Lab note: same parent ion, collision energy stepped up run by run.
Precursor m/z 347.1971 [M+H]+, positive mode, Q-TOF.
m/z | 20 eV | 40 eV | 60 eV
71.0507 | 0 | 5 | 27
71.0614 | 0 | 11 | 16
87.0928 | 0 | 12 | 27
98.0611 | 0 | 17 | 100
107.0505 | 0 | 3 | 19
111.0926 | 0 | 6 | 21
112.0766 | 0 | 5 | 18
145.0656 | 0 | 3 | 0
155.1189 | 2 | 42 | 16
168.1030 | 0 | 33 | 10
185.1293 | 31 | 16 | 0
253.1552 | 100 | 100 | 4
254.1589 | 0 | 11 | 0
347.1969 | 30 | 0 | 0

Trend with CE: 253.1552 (C13H21N2O3+) dominant early, 98.0611 (C5H8NO+) dominant late.
FRAGMENTS	253.1552 C13H21N2O3+, 185.1293 C9H17N2O2+, 168.1030 C9H14NO2+, 155.1189 C8H15N2O+, 112.0766 C6H10NO+, 111.0926 C6H11N2+, 107.0505 C7H7O+, 98.0611 C5H8NO+
FORMULA	C19H26N2O4
SMILES	C1COC(C(=O)N2CCN(C(=O)CCCOc3ccccc3)CC2)C1
